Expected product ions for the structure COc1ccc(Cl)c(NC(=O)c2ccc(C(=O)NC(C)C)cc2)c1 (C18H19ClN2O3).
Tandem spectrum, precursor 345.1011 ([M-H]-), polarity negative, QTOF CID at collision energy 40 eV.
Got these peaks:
30-100%: m/z 151.9905 [C7H3ClNO-]	162.0926 [C10H12NO-]
5-30%: m/z 167.9842 [C7H3ClNO2-]	345.1001 [C18H18ClN2O3-]
0-5%: m/z 166.9765 [C7H2ClNO2-]	182.0017 [C8H5ClNO2-]	209.0466	232.0522 [C13H11ClNO-]	301.0756 [C16H14ClN2O2-]	343.0889
